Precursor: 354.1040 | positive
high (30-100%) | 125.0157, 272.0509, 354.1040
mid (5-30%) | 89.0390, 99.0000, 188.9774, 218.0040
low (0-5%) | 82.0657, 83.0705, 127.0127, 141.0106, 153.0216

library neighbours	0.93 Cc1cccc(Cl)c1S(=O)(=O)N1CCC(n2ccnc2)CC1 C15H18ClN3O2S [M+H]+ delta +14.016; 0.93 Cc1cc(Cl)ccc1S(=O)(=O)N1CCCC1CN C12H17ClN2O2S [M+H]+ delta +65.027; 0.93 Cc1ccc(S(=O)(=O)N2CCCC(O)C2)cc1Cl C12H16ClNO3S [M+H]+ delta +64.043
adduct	[M+H]+
neutral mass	353.0965
formula	C16H20ClN3O2S
diagnostic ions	125.0157 = chlorobenzyl
groups	sulfonamide, benzene ring, piperidine, pyrazole, aryl chloride
smiles	n1cc(C)cn1C1CCCN(S(=O)(=O)c2c(C)cccc2Cl)C1
instrument	Bruker timsTOF Pro 2
collision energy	20/40/60 eV combined
ccs	174.6
